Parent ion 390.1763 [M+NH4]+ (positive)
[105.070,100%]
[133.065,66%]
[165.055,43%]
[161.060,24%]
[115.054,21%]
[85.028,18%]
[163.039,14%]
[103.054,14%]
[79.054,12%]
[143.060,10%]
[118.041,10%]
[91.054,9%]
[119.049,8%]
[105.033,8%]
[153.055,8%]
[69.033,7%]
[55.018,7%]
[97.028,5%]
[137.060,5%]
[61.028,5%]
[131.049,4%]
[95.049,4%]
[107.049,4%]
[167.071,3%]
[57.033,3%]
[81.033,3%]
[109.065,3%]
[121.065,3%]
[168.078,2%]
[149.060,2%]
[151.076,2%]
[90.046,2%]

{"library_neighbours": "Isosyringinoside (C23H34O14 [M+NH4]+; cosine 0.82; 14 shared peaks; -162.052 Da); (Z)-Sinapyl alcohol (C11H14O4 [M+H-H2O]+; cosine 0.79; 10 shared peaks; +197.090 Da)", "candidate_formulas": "C17H24O9 (+1.2 ppm), C11H17FN10O4 (+1.7 ppm), C14H25FO10 (-1.9 ppm), C23H26Cl2 (+3.5 ppm); 49 CHNOPSFCl formulas within 5 ppm", "formula": "C17H24O9", "fragments": "165.055 C9H9O3+; 163.039 C9H7O3+; 161.060 C10H9O2+; 133.065 C9H9O+; 118.041 C8H6O+; 115.054 C9H7+; 103.054 C8H7+; 85.028 C4H5O2+", "diagnostic_ions": "91.054 = benzyl/tropylium", "class": "Organooxygen compounds / Carbohydrates and carbohydrate conjugates", "np_class": "Terpenoids / Monoterpenoids", "smiles": "COc1cc(C=CCO)cc(OC)c1OC1OC(CO)C(O)C(O)C1O", "name": "Syringin", "reported_from": "Eleutherococcus senticosus, Viscum album and 80 more", "instrument": "Orbitrap ID-X", "collision_energy": "60% (normalized)"}
